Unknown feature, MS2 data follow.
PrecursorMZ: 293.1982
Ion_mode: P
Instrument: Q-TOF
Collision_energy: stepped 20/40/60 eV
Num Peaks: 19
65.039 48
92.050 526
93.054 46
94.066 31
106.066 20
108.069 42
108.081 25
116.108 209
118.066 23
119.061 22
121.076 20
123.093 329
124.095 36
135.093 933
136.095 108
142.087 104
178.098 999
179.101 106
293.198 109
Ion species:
[M+H]+
Proposed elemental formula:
C15H24N4O2
Structural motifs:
alcohol; aniline nitrogen; urea; pyridine; piperidine
Write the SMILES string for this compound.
CN(C)c1ncccc1CNC(=O)N1CCC(CO)CC1
